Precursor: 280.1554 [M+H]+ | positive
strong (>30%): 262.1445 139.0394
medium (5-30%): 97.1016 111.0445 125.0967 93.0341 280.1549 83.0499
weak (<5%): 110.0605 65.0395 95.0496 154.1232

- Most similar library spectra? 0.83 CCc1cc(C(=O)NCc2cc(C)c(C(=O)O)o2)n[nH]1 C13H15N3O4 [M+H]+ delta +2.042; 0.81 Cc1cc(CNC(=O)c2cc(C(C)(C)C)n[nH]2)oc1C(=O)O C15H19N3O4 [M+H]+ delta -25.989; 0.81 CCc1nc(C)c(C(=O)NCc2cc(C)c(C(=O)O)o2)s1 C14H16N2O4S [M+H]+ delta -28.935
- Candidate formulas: C8H18F5N5 (-0.4 ppm), C8H21N7O2S (+1.4 ppm), C15H21NO4 (+3.8 ppm); 15 CHNOPSFCl formulas within 10 ppm
- Provide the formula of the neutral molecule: C15H21NO4
- Which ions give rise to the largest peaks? 262.1445 C15H20NO3+, 139.0394 C7H7O3+, 97.1016 C7H13+
- Can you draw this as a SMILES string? Cc1cc(CNC(=O)C2CCCC2(C)C)oc1C(=O)O
- Instrument: Bruker timsTOF Pro 2
- Energy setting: 20/40/60 eV combined
